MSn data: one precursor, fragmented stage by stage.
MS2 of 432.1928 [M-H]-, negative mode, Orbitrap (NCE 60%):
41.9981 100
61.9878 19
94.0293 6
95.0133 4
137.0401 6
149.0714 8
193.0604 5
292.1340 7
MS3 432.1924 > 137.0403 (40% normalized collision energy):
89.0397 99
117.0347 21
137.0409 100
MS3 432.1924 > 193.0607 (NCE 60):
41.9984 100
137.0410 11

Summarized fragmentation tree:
C25H26N3O4- -(C14H21N3O4)-> C11H5-
C25H26N3O4- -(C16H17NO)-> C9H9N2O3-
{"formula": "C25H27N3O4", "smiles": "CC1Cc2cc(-c3ccc(CNC(=O)C4CCC5(CC4)NC(=O)NC5=O)cc3)ccc2O1"}
